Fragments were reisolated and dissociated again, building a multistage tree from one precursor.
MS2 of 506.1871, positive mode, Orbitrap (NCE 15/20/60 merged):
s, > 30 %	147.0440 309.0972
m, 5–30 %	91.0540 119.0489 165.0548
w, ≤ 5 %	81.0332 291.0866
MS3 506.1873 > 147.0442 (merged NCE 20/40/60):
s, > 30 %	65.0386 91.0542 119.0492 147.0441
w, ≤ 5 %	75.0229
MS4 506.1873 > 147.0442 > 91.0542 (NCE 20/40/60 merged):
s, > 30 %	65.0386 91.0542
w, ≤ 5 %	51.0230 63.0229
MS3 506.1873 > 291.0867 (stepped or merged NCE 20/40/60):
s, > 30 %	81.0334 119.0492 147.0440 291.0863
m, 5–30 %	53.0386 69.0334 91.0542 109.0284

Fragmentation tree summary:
C21H32NO13+ -(C12H25NO11)-> C9H7O2+ -(C2O2)-> C7H7+
C21H32NO13+ -(C6H17NO7)-> C15H15O6+
State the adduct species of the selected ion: [M+NH4]+. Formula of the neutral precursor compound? C21H28O13. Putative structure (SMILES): C1(O)C(CO)OC(OC2C(O)OC(COC(=O)C=Cc3ccc(O)cc3)C(O)C2O)C(O)C1O.
